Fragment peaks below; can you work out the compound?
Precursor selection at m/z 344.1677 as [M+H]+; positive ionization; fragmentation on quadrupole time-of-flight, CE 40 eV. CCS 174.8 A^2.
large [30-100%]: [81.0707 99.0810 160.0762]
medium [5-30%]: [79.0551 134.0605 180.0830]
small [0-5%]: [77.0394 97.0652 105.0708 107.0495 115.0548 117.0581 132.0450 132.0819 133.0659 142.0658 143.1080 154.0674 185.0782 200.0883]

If [M+H]+ is correct, the neutral compound is 344.1677 - 1.0073 = 343.1604 Da.
How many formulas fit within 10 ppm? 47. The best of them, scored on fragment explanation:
C12H21N7O5 0.0 ppm, 99%
C17H23F2NO4 +2.6 ppm, 100%
C20H22FNO3 +6.0 ppm, 100%
C11H22N9O2P -8.7 ppm, 100%
Peak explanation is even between C17H23F2NO4 and C20H22FNO3. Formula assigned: C17H23F2NO4 (+2.6 ppm, RDBE 6).
Proposed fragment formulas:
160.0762 C10H10NO+, loss of C7H14F2O3
134.0605 C8H8NO+, loss of C9H16F2O3
107.0495 C7H7O+, loss of C10H17F2NO3
99.0810 C6H11O+, loss of C11H13F2NO3
81.0707 C6H9+, loss of C11H15F2NO4
Observed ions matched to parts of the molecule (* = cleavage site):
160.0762 *c1cccc(C)c1NC(=O)C(*)C
134.0605 *C(=O)Nc1c(*)cccc1C
107.0495 *Oc1cccc(C)c1*
99.0810 *CC1CCCCO1
Everything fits Cc1cccc(OC(F)F)c1NC(=O)C(C)OCC1CCCCO1, a C17H23F2NO4 molecule.
